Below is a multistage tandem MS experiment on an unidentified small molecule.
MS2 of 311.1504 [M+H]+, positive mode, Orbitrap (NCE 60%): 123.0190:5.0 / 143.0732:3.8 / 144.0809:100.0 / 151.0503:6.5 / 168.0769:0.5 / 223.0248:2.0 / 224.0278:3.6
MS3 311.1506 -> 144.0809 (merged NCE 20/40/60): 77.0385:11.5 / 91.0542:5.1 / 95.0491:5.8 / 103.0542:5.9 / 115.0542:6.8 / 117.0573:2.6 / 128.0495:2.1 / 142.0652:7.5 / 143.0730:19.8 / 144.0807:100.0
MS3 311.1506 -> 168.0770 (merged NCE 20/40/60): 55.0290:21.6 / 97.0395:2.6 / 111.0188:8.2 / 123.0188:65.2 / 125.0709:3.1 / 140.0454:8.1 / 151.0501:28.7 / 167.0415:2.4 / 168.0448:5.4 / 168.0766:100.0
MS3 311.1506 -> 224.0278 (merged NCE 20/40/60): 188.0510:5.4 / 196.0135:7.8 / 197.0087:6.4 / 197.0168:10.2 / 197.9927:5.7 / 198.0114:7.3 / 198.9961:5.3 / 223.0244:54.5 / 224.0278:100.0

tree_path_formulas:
C17H19N4O2+ -(C7H9N3O2)-> C10H10N+
C17H19N4O2+ -(C10H9N)-> C7H10N3O2+
Which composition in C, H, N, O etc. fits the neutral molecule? C17H18N4O2
Please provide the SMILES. Cc1cc2cc(CNC(=O)c3cnn4c3OCCC4)ccc2[nH]1
